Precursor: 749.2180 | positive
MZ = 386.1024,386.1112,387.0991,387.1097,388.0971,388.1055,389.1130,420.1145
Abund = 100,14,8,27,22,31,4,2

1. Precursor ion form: [2M+Na]+
2. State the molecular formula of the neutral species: C18H19ClFN3O2
3. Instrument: Bruker timsTOF Pro 2
4. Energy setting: 20 eV
5. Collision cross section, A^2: 265.4
